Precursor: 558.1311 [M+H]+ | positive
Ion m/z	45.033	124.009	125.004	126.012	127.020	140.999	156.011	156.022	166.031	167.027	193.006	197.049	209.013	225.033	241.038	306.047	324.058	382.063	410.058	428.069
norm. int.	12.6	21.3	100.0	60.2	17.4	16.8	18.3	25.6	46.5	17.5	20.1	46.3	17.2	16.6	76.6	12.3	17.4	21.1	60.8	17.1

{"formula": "C21H27N5O9S2", "precursor_ion": "C21H28N5O9S2+", "class": "Organoheterocyclic compounds > Lactams > Beta lactams", "name": "cefpodoxime proxetil", "smiles": "COCC1=C(C(=O)OC(C)OC(=O)OC(C)C)N2C(=O)C(NC(=O)C(=NOC)c3csc(N)n3)C2SC1", "instrument": "Orbitrap ID-X, MSn scans merged into one pseudo-MS2", "collision_energy": "merged NCE 15/20/40/60"}
